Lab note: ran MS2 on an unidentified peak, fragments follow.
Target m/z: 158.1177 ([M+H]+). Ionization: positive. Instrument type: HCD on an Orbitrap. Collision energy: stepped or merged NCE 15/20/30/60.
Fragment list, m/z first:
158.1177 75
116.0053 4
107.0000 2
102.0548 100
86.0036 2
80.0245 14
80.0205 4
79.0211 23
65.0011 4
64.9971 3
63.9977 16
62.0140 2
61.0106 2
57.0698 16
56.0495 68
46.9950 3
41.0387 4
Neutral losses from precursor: C4H8 (butene) to 102.0548. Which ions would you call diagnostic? 57.0698 = butyl cation. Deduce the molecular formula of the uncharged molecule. C8H15NO2. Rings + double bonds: 2. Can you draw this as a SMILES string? CC(C)(C)N1CCC1C(=O)O.
